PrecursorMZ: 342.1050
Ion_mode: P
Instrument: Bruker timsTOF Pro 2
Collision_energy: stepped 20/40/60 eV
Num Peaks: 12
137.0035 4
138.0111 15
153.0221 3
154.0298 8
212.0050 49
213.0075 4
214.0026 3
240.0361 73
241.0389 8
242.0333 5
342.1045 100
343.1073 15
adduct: [M+H]+
neutral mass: 341.0965
fragments: 240.0361 C10H11ClN3S+, 212.0050 C8H7ClN3S+
formula: C15H20ClN3O2S
smiles: CCn1c(SCC(C)(CO)CO)nnc1-c1cccc(Cl)c1
